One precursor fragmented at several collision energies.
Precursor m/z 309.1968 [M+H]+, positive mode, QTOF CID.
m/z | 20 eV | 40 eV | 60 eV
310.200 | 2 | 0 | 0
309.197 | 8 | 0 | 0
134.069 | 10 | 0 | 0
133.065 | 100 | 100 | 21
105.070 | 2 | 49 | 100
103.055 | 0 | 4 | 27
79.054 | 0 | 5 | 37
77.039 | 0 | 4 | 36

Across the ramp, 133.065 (C9H9O+) is the base peak at the low end and 105.070 (C8H9+) at the high end.
Composition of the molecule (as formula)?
C20H24N2O
SMILES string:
Cc1ccc(C(=O)N2CCC(Nc3ccccc3)CC2)c(C)c1
